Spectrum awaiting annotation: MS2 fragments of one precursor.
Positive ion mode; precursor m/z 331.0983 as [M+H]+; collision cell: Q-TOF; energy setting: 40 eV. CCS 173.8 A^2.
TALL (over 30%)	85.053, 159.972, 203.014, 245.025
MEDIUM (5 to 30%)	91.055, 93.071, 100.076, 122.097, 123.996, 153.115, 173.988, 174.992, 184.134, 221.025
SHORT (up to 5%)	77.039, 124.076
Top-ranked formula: C15H20Cl2N2O2
What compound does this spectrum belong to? 2-{4-[(3,5-dichloropyridin-2-yl)methyl]morpholin-3-yl}cyclopentan-1-ol
What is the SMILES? OC1CCCC1C1COCCN1Cc1ncc(Cl)cc1Cl
